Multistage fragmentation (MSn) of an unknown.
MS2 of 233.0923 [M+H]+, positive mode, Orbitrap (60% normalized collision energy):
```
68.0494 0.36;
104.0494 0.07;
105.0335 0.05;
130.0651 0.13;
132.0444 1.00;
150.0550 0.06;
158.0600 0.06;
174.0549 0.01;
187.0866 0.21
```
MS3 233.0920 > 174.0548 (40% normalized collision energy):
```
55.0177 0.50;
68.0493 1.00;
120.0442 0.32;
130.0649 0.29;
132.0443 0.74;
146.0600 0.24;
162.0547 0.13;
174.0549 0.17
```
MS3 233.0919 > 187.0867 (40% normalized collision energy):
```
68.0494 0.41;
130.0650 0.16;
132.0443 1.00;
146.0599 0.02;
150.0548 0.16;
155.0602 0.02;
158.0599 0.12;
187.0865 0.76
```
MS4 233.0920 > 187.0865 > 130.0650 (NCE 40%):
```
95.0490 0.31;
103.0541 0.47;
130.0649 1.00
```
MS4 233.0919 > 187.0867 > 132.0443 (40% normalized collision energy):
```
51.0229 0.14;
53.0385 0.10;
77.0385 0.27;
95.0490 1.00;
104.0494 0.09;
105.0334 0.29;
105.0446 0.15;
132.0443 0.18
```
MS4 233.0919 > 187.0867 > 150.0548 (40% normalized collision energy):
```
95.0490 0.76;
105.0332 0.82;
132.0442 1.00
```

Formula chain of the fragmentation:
C12H13N2O3+ -(C2H5NO)-> C10H8NO2+
C12H13N2O3+ -(CH2O2)-> C11H11N2O+ -(C2H3NO)-> C9H8N+
C12H13N2O3+ -(CH2O2)-> C11H11N2O+ -(C3H5N)-> C8H6NO+
Formula: C12H12N2O3. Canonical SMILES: Cn1c(CCC(=O)O)nc2ccccc2c1=O.
